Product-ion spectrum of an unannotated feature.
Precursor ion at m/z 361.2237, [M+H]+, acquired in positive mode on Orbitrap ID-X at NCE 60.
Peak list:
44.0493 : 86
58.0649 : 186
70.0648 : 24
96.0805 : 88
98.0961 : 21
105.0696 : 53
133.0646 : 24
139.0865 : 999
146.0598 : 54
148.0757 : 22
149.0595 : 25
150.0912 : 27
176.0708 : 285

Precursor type [M+H]+; M(neutral) = 361.2237 - 1.0073 = 360.2164 Da.
Against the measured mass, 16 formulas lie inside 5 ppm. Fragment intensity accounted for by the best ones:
C19H28N4O3 +0.8 ppm, 100%
C12H28N10OS -1.1 ppm, 96%
C16H29FN4O4 -2.4 ppm, 78%
C14H29ClN8O +3.2 ppm, 95%
C13H29N8O2P +3.6 ppm, 82%
Of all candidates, C19H28N4O3 explains the product ions best (+0.8 ppm, RDBE 8).
Working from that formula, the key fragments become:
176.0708 C10H10NO2+, loss of C9H19N3O
146.0598 C9H8NO+, loss of C10H21N3O2
139.0865 C7H11N2O+, loss of C12H18N2O2
105.0696 C8H9+, loss of C11H20N4O3
96.0805 C6H10N+, loss of C13H19N3O3
58.0649 C3H8N+, loss of C16H21N3O3
44.0493 C2H6N+, loss of C17H23N3O3
What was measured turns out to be COc1cccc2c1CN(C(=O)NC1CCN(CC(=O)N(C)C)CC1)C2, i.e. C19H28N4O3.
